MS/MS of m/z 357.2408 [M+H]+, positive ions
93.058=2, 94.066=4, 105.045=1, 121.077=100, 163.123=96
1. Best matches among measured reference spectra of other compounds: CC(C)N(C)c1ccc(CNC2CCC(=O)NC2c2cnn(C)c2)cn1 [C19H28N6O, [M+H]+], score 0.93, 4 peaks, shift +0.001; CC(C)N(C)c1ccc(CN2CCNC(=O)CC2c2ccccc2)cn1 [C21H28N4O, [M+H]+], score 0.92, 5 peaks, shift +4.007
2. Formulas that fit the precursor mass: C19H28N6O (+3.0 ppm), C13H30F2N6O3 (-3.4 ppm), C16H32N6OS (-6.5 ppm); 26 CHNOPSFCl formulas within 10 ppm
3. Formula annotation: C19H28N6O
4. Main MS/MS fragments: 163.123 C10H15N2+, 121.077 C7H9N2+, 94.066 C6H8N+
5. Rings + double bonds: 9
6. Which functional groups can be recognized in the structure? amide; secondary amine; pyridine; pyrazole
7. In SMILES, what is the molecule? CC(C)N(C)c1ccc(CNCC2CCn3ncc(C(N)=O)c3C2)cn1
8. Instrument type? Bruker timsTOF Pro 2
9. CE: 40 eV
10. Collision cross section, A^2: 182.5
